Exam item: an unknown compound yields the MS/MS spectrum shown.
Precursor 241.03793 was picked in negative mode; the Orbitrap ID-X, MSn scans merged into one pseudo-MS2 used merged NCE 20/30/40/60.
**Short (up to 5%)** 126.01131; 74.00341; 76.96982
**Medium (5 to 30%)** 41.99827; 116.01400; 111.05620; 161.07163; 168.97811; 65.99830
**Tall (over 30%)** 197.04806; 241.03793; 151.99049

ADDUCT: [M-H]-
FORMULA: C10H11ClN2O3
SMILES: CN(C)C(=O)Nc1ccc(C(=O)O)c(Cl)c1
